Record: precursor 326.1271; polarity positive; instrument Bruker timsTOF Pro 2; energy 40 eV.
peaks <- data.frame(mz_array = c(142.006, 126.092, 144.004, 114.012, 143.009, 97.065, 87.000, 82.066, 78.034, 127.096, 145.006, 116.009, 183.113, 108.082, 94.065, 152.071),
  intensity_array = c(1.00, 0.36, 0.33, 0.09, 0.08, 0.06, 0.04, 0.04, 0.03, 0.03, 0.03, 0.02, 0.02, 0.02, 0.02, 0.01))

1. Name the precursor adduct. [M+H]+
2. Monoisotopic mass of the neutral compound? 325.1193
3. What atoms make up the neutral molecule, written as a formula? C15H20ClN3O3
4. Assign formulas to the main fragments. 142.006 C6H5ClNO+; 126.092 C7H12NO+; 114.012 C5H5ClN+; 97.065 C6H9O+; 82.066 C5H8N+
5. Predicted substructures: amide; pyrrolidine; aryl chloride
6. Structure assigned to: (3aR,7aR)-2-(4-chloro-1-methyl-1H-pyrrole-2-carbonyl)-N-methyl-octahydropyrano[3,4-c]pyrrole-7a-carboxamide
7. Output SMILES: C1N(C(=O)c2cc(Cl)cn2C)CC2COCCC12C(=O)NC
